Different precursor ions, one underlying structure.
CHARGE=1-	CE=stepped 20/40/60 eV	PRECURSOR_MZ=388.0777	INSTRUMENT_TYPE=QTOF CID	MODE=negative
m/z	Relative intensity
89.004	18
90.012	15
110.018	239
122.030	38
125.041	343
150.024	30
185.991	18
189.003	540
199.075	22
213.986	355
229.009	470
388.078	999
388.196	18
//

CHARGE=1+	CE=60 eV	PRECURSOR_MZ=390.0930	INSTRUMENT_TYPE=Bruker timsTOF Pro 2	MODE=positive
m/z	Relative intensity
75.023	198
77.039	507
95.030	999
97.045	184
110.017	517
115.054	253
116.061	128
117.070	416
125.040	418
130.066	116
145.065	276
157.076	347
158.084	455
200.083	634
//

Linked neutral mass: 389.0850 from 388.0777 as [M-H]-; 389.0857 from 390.0930 as [M+H]+
Question: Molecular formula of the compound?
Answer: C18H16FN3O4S
Question: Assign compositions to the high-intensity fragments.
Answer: from the [M+H]+ precursor, 158.084 C10H10N2+, 125.040 C7H6FO+, 117.070 C9H9+, 95.030 C6H4F+, 77.039 C6H5+
Question: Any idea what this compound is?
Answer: N-[5-(2,3-dihydro-1H-inden-5-yl)-1,3,4-oxadiazol-2-yl]-4-fluoro-3-methoxybenzene-1-sulfonamide
Question: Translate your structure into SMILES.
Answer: COc1cc(S(=O)(=O)Nc2nnc(-c3ccc4c(c3)CCC4)o2)ccc1F
